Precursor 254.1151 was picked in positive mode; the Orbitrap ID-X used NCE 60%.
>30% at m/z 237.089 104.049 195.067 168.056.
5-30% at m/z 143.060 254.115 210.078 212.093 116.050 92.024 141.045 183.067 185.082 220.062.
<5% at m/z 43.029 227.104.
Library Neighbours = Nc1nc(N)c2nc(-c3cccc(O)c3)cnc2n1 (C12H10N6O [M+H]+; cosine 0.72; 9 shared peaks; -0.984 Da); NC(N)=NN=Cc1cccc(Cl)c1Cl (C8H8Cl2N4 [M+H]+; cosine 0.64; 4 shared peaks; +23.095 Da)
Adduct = [M+H]+
Candidate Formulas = C9H20NO5P (-0.3 ppm), C12H11N7 (+0.9 ppm), C8H16FN3O5 (+1.7 ppm), C9H20FN3S2 (-1.8 ppm), C9H12FN7O (-3.6 ppm); 9 CHNOPSFCl formulas within 5 ppm
Formula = C12H11N7
Precursor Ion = C12H12N7+
Neutral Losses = H3N (ammonia) to 237.089
Smiles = c1(-c2ccccc2)nc2c(N)nc(N)nc2nc1N
Name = triamterene
